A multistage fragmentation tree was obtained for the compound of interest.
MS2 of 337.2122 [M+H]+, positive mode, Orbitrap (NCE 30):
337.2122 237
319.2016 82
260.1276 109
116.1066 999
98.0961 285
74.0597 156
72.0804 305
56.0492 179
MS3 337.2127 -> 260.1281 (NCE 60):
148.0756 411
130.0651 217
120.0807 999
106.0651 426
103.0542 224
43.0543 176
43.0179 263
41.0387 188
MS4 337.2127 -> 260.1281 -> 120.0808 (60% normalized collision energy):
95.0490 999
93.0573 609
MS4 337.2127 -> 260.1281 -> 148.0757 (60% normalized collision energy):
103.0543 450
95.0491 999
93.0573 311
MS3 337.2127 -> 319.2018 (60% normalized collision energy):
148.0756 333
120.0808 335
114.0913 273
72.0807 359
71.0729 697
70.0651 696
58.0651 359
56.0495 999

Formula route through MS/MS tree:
C18H29N2O4+ -(C3H11NO)-> C15H18NO3+ -(C7H8O3)-> C8H10N+
C18H29N2O4+ -(C3H11NO)-> C15H18NO3+ -(C6H8O2)-> C9H10NO+
C18H29N2O4+ -(H2O)-> C18H27N2O3+
Formula: C18H28N2O4
Class: Organic oxygen compounds > Organooxygen compounds > Carbonyl compounds
Name: acebutolol
Smiles: CCCC(=O)Nc1ccc(OCC(O)CNC(C)C)c(C(C)=O)c1
